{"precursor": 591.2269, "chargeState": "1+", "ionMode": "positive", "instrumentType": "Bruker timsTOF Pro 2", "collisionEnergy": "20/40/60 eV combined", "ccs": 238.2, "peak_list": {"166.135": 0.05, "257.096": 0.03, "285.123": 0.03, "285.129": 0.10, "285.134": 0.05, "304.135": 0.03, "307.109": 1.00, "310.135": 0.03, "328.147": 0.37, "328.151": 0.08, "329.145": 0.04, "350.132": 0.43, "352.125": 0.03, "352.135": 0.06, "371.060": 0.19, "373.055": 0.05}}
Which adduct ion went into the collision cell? [2M+Na]+
Predicted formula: C13H20N2O3S
double_bond_equivalents: 5
